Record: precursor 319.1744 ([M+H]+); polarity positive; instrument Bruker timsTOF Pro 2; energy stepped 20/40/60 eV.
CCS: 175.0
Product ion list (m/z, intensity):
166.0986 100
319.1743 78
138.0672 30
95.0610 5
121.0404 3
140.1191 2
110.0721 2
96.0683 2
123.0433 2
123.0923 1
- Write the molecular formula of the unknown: C14H21F3N4O
- Enter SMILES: CCn1nc(C)c(NC(=O)NC(C)(C2CC2)C(F)(F)F)c1C
